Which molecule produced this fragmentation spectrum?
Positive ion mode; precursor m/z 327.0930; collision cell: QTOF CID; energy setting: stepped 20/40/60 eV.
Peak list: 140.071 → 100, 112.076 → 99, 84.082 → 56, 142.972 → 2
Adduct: [M+H]+
Formula: C15H19ClN2O2S
Smiles: O=C(CN1CCCCC1=O)NCCSc1ccc(Cl)cc1
Name: N-{2-[(4-chlorophenyl)sulfanyl]ethyl}-2-(2-oxopiperidin-1-yl)acetamide
